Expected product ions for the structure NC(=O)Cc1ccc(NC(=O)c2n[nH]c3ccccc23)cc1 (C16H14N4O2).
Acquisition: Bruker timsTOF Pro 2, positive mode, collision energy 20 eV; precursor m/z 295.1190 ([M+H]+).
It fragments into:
ProductMz: 106.0658 145.0408 151.0871 162.0673 250.0985 278.0921
int: 3 100 2 2 18 6
Collision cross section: 163.7
